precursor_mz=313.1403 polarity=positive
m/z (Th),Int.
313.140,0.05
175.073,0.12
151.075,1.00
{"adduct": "[M+H]+", "candidate_formulas": "C15H24N2OS2 (+0.1 ppm), C15H16N6O2 (-1.4 ppm), C13H26FO3PS (+1.9 ppm), C10H16F4N6O (+2.7 ppm), C14H20N2O6 (+2.8 ppm); 20 CHNOPSFCl formulas within 5 ppm", "formula": "C15H16N6O2", "precursor_ion": "C15H17N6O2+", "fragments": "175.073 C7H7N6+, 151.075 C9H11O2+", "smiles": "COc1ccc(CNc2cc(-n3cncn3)ncn2)c(OC)c1", "name": "N-[(2,4-dimethoxyphenyl)methyl]-6-(1H-1,2,4-triazol-1-yl)pyrimidin-4-amine", "instrument": "Orbitrap ID-X", "collision_energy": "NCE 15%"}
